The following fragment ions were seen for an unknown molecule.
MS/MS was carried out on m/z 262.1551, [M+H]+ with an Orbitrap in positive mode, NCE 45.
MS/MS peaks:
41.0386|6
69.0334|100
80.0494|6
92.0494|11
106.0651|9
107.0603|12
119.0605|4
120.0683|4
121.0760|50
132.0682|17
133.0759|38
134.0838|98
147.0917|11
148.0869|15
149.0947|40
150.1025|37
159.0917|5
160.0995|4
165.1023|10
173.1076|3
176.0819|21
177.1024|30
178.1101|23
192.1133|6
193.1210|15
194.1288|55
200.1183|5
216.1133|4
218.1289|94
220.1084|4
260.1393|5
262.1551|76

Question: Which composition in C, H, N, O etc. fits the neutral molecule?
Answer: C14H19N3O2
Question: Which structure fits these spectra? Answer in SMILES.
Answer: O=C(NCc1ccnc(N2CCOCC2)c1)C1CC1
